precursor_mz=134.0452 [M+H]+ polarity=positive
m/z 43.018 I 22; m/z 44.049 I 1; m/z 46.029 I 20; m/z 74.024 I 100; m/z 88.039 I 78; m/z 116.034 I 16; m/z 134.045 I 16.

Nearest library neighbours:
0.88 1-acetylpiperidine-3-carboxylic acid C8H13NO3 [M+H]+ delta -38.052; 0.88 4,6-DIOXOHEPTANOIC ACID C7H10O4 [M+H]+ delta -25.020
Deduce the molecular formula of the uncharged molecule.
C4H7NO4
Neutral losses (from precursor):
H2O (water) to 116.034, CH2O2 (formic acid (or H2O + CO)) to 88.039, C2H4O2 (acetic acid) to 74.024
Class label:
Carboxylic acids and derivatives / Amino acids, peptides, and analogues
State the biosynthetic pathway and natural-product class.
Amino acids and Peptides; Small peptides; Aminoacids
What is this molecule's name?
L-aspartic acid
Please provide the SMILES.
NC(CC(=O)O)C(=O)O
Which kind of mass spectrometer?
Orbitrap ID-X
CE:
merged NCE 15/20/60
